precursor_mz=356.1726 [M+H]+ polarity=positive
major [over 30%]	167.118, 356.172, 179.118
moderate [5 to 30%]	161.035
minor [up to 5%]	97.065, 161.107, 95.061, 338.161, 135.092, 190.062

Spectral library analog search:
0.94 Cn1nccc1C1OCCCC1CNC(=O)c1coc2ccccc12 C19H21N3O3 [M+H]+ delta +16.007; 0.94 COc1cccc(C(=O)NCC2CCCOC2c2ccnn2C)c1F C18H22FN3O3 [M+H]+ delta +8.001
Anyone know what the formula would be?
C18H21N5O3
Any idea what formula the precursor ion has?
C18H22N5O3+
Annotate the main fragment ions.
179.118 C10H15N2O+, 167.118 C9H15N2O+, 161.035 C8H5N2O2+
Q: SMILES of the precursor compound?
Cc1noc2ncc(C(=O)NCC3CCCOC3c3ccnn3C)cc12
Instrument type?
Bruker timsTOF Pro 2
CE:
20 eV
Collision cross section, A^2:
190.4
